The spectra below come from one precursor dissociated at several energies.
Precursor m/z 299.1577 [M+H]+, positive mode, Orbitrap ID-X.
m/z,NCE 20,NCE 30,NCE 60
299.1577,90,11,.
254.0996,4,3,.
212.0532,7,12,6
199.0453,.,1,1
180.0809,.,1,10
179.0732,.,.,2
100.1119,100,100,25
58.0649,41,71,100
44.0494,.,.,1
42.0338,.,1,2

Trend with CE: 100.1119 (C6H14N+) dominant early, 58.0649 (C3H8N+) dominant late.
{"formula": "C18H22N2S", "class": "Benzothiazines / Phenothiazines", "name": "trimeprazine", "smiles": "c12ccccc1N(CC(C)CN(C)C)c1ccccc1S2"}
